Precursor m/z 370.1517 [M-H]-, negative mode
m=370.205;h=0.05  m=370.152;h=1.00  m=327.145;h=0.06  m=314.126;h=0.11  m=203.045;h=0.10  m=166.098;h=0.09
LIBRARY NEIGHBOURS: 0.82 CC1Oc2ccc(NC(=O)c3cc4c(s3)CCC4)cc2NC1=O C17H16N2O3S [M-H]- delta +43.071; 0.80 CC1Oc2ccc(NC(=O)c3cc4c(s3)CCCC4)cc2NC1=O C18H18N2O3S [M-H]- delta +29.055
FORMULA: C18H21N5O4
FRAGMENTS: 327.145 C17H19N4O3-, 314.126 C15H16N5O3-, 203.045 C10H7N2O3-, 166.098 C8H12N3O-
SMILES: Cc1noc(C2CCN(C(=O)Nc3ccc4c(c3)NC(=O)C(C)O4)CC2)n1
INSTRUMENT: Orbitrap ID-X
COLLISION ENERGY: NCE 20
